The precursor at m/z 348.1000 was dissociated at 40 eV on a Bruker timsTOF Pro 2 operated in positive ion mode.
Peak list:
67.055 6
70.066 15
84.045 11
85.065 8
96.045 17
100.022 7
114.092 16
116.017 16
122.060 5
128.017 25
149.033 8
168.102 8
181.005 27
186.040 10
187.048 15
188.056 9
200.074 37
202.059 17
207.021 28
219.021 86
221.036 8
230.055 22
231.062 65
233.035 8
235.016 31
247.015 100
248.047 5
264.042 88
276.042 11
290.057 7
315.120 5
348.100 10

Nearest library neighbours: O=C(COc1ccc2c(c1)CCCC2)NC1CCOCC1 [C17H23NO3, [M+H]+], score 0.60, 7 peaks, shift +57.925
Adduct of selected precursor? [M+H]+
Q: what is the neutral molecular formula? C14H16F3N3O2S
Assigned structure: O=C1C(Sc2ccc(C(F)(F)F)nn2)CCN1C1CCOCC1
